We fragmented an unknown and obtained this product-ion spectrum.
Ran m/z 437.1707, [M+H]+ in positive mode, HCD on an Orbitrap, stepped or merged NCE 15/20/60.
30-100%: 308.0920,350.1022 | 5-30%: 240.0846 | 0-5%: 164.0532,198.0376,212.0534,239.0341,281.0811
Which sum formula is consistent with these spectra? C22H26F2N2O3S
Write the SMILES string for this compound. CC(=O)Nc1sc2c(c1C(c1ccc(OC(F)F)cc1)N1CCOCC1)CCCC2
